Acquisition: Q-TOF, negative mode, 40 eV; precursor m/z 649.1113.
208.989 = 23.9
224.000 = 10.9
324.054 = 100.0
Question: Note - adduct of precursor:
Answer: [2M-H]-
Question: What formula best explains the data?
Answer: C12H14F3NO4S
